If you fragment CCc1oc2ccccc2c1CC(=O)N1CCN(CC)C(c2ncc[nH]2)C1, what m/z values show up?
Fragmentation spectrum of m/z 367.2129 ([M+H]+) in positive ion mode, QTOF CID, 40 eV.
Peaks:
159.081 999
113.108 757
299.176 745
187.076 551
112.100 498
154.111 137
111.092 120
206.143 105
84.082 101
270.137 86
97.077 64
131.086 44
